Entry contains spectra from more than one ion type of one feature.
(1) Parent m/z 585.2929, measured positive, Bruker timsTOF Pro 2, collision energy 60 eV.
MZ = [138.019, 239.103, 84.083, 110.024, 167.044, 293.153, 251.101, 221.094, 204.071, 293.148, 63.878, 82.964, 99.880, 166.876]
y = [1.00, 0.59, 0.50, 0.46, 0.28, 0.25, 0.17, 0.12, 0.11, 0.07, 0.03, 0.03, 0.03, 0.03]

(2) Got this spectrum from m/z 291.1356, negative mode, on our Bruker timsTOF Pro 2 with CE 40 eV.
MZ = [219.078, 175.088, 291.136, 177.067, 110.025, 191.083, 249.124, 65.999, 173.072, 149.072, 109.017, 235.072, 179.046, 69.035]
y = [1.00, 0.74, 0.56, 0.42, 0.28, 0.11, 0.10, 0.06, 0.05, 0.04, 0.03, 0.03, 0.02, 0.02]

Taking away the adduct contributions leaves 292.1428 from 585.2929 as [2M+H]+, 292.1429 from 291.1356 as [M-H]-.
Formula	C15H20N2O4
Fragments	from the [2M+H]+ precursor, 239.103 C11H15N2O4+; 167.044 C7H7N2O3+; 138.019 C6H4NO3+; 110.024 C5H4NO2+; 84.083 C5H10N+
Smiles	C1CC1COC1CCCN(C(=O)c2cc(O)cc(O)n2)C1
